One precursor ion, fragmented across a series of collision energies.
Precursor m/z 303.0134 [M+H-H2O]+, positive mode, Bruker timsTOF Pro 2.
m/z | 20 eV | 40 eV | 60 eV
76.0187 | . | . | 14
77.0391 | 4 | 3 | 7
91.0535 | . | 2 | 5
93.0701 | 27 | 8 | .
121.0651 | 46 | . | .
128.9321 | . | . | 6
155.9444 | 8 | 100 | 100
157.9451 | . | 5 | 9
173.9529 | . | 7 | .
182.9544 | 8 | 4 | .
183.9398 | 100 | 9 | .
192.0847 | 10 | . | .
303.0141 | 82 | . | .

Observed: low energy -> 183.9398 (C6H3BrNO+) base peak; high energy -> 155.9444 (C5H3BrN+) base peak.
Which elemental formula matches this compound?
C14H13BrN2O2
So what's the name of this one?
3-bromo-N-{[2-(hydroxymethyl)phenyl]methyl}pyridine-2-carboxamide
What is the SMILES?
O=C(NCc1ccccc1CO)c1ncccc1Br
